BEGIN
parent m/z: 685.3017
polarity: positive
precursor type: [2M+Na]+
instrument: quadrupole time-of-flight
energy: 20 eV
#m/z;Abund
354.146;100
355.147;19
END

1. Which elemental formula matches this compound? C15H18FN7O
2. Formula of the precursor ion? C30H36F2N14NaO2+
3. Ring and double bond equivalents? 10
